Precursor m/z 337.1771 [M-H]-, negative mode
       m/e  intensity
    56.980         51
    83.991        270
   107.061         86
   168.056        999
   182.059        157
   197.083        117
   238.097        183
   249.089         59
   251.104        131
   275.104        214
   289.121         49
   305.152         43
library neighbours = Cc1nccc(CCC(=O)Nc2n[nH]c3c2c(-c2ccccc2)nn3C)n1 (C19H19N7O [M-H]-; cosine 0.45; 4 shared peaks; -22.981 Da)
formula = C18H22N6O
fragments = 305.152 C17H17N6-, 289.121 C16H13N6-, 275.104 C15H11N6-, 251.104 C13H11N6-, 249.089 C13H9N6-
groups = methoxy; benzene ring; piperidine; pyrazole
smiles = n1nc(N2CCC(OC)CC2)n(C)c1-c1cc(-c2ccccc2)n[nH]1
instrument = Orbitrap ID-X
collision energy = NCE 60
